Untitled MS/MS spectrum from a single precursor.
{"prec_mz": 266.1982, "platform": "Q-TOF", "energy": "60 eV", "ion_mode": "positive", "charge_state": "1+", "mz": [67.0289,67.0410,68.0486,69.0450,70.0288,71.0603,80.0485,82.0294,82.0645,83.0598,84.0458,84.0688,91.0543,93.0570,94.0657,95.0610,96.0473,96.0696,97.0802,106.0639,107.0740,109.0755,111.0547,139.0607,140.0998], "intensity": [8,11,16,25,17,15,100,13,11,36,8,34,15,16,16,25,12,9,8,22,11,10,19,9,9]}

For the [M+H]+ case the neutral comes to 266.1982 - 1.0073 = 265.1909 Da.
Q: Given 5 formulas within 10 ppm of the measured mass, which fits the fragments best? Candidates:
C10H24FN5O2 -1.8 ppm, 31%
C13H23N5O +2.5 ppm, 88%
C11H28N3O2P -3.7 ppm, 25%
C12H27NO5 +7.5 ppm, 2%
Highest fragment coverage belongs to C13H23N5O, which deviates by +2.5 ppm and has RDBE 5.
Assigned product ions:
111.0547 C5H7N2O+, loss of C8H17N3
95.0610 C5H7N2+, loss of C8H17N3O
84.0688 C4H8N2+, loss of C9H16N3O
83.0598 C4H7N2+, loss of C9H17N3O
80.0485 C5H6N+, loss of C8H18N4O
70.0288 C3H4NO+, loss of C10H20N4
69.0450 C3H5N2+, loss of C10H19N3O
Portions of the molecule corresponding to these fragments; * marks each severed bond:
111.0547 *C(=O)N1CCNC(*)C1
84.0688 *C1CN(*)CCN1
83.0598 *C1CN(*)CCN1
The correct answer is 3-methyl-1-[1-(3-methylbutyl)-1H-1,2,3-triazole-4-carbonyl]piperazine, C13H23N5O, SMILES CC(C)CCn1cc(C(=O)N2CCNC(C)C2)nn1.
